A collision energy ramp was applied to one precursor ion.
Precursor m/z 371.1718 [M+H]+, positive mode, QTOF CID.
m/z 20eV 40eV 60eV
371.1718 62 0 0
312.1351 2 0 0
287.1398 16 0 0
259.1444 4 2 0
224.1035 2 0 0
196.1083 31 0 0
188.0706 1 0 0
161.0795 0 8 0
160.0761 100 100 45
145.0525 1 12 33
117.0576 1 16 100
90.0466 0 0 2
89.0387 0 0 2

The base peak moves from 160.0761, C10H10NO+, at the lowest energy to 117.0576, C8H7N+, at the highest.
{"fragments": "287.1398 C16H19N2O3+; 196.1083 C9H14N3O2+; 160.0761 C10H10NO+; 117.0576 C8H7N+", "formula": "C19H22N4O4", "smiles": "COc1ccc2c(ccn2CC(=O)N2CC(OC)CC2c2nnc(C)o2)c1"}
